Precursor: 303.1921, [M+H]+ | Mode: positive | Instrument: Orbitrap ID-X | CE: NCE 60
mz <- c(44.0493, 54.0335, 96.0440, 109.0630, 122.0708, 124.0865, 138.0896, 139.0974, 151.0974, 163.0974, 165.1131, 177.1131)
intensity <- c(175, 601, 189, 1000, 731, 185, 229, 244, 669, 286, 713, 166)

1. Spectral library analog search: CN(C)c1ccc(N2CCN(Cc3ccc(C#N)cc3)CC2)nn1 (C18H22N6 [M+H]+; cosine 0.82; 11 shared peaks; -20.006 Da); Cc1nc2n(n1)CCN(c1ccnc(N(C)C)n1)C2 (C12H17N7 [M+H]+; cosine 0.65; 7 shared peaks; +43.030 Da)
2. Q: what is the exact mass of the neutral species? 302.1855
3. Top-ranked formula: C15H22N6O
4. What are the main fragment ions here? 165.1131 C8H13N4+, 163.0974 C8H11N4+, 151.0974 C7H11N4+, 139.0974 C6H11N4+, 138.0896 C6H10N4+, 122.0708 C6H8N3+, 109.0630 C5H7N3+, 54.0335 C3H4N+
5. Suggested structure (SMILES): Cc1oncc1CN1CCN(c2ccc(N(C)C)nn2)CC1
6. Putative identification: N,N-dimethyl-6-{4-[(5-methyl-1,2-oxazol-4-yl)methyl]piperazin-1-yl}pyridazin-3-amine
